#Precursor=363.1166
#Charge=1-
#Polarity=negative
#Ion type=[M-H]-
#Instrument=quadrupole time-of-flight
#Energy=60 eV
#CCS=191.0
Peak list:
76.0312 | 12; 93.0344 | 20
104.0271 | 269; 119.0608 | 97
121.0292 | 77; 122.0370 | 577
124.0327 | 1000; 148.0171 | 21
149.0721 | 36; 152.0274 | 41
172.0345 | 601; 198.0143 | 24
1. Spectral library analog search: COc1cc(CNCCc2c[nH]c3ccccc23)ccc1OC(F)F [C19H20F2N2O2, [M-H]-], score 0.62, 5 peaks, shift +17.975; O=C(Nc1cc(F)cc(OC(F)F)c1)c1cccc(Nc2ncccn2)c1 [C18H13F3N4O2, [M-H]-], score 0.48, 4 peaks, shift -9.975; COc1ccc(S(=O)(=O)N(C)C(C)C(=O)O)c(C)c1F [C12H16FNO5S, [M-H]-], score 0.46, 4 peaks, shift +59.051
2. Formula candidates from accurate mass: C18H18F2N2O4 (+1.1 ppm), C18H21ClF4O (+6.0 ppm), C26H17FO (-6.8 ppm), C15H18FN6O2P (+7.1 ppm), C13H16F4N6O2 (-8.8 ppm); 113 CHNOPSFCl formulas within 10 ppm
3. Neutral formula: C18H18F2N2O4
4. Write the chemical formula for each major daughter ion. 172.0345 C8H6F2O2-; 152.0274 C8H5FO2-; 149.0721 C8H9N2O-; 124.0327 C7H5FO-; 122.0370 C7H6O2-; 121.0292 C7H5O2-; 119.0608 C7H7N2-; 104.0271 C7H4O-
5. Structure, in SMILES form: n1cc(NC(=O)Cc2ccc(OC)c(OC(F)F)c2)cc2c1CCOC2
